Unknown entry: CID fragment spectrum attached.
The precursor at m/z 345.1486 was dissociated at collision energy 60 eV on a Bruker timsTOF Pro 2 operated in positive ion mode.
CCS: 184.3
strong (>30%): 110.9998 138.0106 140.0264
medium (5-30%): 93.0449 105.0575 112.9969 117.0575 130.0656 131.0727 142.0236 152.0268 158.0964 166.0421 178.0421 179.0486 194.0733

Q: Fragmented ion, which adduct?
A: [M+H]+
Q: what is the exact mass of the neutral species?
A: 344.1404
Q: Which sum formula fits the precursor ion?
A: C18H22ClN4O+
Q: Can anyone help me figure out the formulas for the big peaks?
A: 166.0421 C9H9ClN+; 140.0264 C7H7ClN+; 138.0106 C7H5ClN+; 130.0656 C9H8N+; 110.9998 C6H4Cl+
Q: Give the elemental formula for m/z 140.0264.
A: C7H7ClN+
Q: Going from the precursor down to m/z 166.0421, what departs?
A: C9H13N3O
Q: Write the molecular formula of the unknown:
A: C18H21ClN4O
Q: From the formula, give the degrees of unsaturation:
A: 10
Q: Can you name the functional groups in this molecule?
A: amide, aniline nitrogen, benzene ring, piperidine, aryl chloride
Q: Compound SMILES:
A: Cc1cnc(C(=O)N(C)C2CCN(c3ccc(Cl)cc3)CC2)cn1
Q: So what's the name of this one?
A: N-[1-(4-chlorophenyl)piperidin-4-yl]-N,5-dimethylpyrazine-2-carboxamide
